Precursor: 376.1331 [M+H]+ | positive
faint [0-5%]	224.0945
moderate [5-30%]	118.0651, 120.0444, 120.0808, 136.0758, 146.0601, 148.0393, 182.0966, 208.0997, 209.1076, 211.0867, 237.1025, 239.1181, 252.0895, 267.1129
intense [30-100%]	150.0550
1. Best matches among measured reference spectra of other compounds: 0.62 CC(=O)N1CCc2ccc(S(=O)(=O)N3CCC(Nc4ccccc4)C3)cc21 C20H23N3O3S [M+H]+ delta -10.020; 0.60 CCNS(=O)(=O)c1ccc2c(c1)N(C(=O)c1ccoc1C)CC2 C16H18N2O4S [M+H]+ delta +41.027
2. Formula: C18H21N3O4S
3. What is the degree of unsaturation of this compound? 10
4. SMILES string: C1Cc2ccc(S(=O)(=O)NCC)cc2N1C(=O)Cc1ccc(OC)cn1
5. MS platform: Orbitrap ID-X
6. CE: 45% (normalized)
